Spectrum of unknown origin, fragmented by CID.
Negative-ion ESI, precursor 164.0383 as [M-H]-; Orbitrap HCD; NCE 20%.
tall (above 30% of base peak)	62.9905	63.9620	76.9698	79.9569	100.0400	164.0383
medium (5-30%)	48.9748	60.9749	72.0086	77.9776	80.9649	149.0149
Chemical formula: C5H11NO3S. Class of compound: Organic acids and derivatives > Carboxylic acids and derivatives > Amino acids, peptides, and analogues. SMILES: C[S+]([O-])CCC(N)C(=O)O. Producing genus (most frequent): Bombyx.
